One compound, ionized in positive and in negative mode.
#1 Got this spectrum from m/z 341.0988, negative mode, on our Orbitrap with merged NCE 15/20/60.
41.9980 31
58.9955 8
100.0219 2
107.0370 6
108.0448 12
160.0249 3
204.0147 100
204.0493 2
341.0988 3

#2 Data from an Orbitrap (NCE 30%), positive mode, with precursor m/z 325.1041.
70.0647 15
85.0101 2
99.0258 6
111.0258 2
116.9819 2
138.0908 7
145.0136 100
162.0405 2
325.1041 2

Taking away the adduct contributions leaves 342.1061 from 341.0988 as [M-H]-; 342.1074 from 325.1041 as [M+H-H2O]+.
What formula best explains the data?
C15H22N2O3S2
Peak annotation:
from the [M-H]- precursor, 204.0147 C7H10NO2S2-, 108.0448 C6H6NO-, 107.0370 C6H5NO-, 58.9955 C2H3S-, 41.9980 CNO-
Output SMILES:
CCOc1ccccc1NC(=O)NCC1(O)CSCCSC1
